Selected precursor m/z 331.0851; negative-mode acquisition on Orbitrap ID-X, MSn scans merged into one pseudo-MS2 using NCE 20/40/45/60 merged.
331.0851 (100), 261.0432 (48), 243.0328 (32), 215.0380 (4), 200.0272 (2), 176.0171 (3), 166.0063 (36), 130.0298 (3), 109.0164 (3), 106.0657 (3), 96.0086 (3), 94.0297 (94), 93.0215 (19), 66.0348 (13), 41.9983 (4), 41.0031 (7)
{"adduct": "[M-H]-", "formula": "C17H17ClN2O3", "precursor_ion": "C17H16ClN2O3-", "fragments": "261.0432 C13H10ClN2O2-, 243.0328 C13H8ClN2O-, 166.0063 C8H5ClNO-, 94.0297 C5H4NO-, 66.0348 C4H4N-", "diagnostic_ions": "41.9983 = cyanate", "name": "N-(5-chloro-2-methylphenyl)-2-(oxolan-3-yloxy)pyridine-4-carboxamide", "smiles": "Cc1ccc(Cl)cc1NC(=O)c1ccnc(OC2CCOC2)c1"}
